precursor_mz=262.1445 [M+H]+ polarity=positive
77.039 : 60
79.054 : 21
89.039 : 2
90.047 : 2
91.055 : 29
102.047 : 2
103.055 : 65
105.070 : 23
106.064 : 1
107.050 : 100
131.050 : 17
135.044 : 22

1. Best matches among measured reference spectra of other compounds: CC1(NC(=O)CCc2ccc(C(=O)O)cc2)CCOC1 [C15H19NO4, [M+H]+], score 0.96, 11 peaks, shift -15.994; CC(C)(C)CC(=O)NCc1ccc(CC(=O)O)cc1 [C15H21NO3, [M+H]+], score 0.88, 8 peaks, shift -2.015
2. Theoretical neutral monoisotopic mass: 261.1365
3. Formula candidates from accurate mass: C15H19NO3 (+2.8 ppm), C10H20ClN5O (+6.1 ppm), C13H16FN5 (-6.7 ppm), C10H19F4NO2 (+7.8 ppm), C8H16FN7O2 (+8.7 ppm); 9 CHNOPSFCl formulas within 10 ppm
4. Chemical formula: C15H19NO3
5. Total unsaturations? 7
6. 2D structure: CC1(NC(=O)CCc2ccc(C(=O)O)cc2)CCC1
7. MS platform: Bruker timsTOF Pro 2
8. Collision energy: 60 eV
9. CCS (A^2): 165.0
